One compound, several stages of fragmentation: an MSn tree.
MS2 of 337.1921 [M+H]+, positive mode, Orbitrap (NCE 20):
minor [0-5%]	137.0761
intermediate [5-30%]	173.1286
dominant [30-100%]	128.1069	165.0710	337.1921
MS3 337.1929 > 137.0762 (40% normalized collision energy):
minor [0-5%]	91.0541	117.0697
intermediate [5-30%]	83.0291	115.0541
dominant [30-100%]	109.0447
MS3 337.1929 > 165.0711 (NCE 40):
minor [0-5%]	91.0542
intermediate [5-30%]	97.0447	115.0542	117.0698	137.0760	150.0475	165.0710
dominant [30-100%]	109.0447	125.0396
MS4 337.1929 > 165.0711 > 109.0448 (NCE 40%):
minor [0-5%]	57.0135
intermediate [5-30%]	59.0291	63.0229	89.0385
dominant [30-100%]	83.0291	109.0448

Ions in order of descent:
C18H26FN2O3+ -(C9H16N2O3)-> C9H10F+
C18H26FN2O3+ -(C8H16N2O2)-> C10H10FO+ -(C3H4O)-> C7H6F+
1. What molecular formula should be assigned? C18H25FN2O3
2. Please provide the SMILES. CC(C)(C(=O)NC1CCCOc2cc(F)ccc21)N1CCOCC1
